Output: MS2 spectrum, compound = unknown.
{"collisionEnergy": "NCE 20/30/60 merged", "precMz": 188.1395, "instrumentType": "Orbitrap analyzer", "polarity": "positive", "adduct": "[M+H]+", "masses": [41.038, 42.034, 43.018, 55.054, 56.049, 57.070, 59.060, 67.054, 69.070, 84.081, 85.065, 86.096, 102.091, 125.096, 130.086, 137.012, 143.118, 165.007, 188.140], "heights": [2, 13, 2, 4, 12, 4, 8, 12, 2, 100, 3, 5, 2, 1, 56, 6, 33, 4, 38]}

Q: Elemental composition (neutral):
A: C8H17N3O2
Q: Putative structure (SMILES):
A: C(N)(CCCCN=C(C)N)C(=O)O
